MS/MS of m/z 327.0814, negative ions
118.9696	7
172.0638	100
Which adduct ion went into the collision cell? [M-H]-. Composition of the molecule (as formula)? C17H16N2O3S. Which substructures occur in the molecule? sulfone, benzene ring. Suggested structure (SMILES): Cc1ccc(-c2noc(CS(=O)(=O)Cc3ccccc3)n2)cc1. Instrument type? Bruker timsTOF Pro 2. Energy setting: 40 eV. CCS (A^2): 179.8.
